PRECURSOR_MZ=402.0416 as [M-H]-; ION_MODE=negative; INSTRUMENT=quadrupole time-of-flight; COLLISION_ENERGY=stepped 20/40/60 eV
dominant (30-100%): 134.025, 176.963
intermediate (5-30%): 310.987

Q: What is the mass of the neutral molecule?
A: 403.0490
Q: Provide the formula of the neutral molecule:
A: C19H15Cl2N3O3
Q: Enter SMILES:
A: O=C(Cn1ncc(Cl)c(Cl)c1=O)Nc1ccc(OCc2ccccc2)cc1
